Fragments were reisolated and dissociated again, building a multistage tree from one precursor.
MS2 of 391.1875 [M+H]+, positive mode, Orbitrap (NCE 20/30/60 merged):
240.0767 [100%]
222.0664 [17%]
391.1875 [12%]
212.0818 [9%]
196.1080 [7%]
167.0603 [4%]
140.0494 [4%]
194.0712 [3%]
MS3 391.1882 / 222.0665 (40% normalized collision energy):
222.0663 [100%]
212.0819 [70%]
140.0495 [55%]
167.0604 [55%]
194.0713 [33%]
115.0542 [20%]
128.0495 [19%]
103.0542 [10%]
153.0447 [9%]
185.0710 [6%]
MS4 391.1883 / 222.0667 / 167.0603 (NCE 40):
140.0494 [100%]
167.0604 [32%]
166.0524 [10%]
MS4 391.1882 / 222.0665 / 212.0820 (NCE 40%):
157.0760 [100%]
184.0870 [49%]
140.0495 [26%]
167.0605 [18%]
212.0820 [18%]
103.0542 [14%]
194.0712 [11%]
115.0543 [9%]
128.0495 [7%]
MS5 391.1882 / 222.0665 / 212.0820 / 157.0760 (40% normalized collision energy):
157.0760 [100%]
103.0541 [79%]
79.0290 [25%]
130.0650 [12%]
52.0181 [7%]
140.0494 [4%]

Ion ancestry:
C21H23N6O2+, minus C8H15N3O gives C13H8N3O+, minus C2HNO gives C11H7N2+
Give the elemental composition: C21H22N6O2. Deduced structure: O=C(c1cnn2c(-c3ccccc3)ccnc12)N1CCC(N2CCNC2=O)CC1.
